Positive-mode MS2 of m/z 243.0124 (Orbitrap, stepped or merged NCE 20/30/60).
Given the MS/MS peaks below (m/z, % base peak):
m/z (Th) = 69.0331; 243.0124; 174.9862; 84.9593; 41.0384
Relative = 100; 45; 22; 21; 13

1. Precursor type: [M+H-H2O]+
2. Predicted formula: C9H13BrN2O2
3. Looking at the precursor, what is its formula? C9H12BrN2O+
4. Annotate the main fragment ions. 174.9862 C5H8BrN2+, 69.0331 C4H5O+, 41.0384 C3H5+
5. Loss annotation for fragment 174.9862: C4H4O
6. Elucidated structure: Cc1nn(C(C)CC(=O)O)c(C)c1Br
7. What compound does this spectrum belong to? 3-(4-Bromo-3,5-dimethyl-pyrazol-1-yl)-butyric acid
